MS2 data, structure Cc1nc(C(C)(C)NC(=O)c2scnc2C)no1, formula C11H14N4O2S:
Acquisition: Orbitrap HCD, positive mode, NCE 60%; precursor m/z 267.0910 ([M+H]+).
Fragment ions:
126.000:100[C5H4NOS+] 100.021:98[C4H6NS+] 70.995:54 73.010:53 58.065:51[C3H8N+] 98.006:37[C4H4NS+] 44.979:25 114.035:6 84.044:6[C4H6NO+] 183.059:4[C8H11N2OS+] 143.027:4[C5H7N2OS+] 43.029:4[CH3N2+] 43.018:3 79.021:3 56.049:2[C3H6N+]
